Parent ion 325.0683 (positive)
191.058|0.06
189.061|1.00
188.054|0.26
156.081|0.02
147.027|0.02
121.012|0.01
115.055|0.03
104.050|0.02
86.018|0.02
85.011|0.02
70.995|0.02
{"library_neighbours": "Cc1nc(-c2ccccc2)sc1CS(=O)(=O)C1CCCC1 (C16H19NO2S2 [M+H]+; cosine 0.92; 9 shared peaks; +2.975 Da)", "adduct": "[M+H]+", "formula": "C14H16N2O3S2", "fragments": "189.061 C11H11NS+, 188.054 C11H10NS+", "groups": "amide; sulfone; benzene ring; thiazole", "smiles": "Cc1nc(-c2ccccc2)sc1CS(=O)(=O)C(C)C(N)=O", "instrument": "Bruker timsTOF Pro 2", "collision_energy": "40 eV", "ccs": "173.2"}
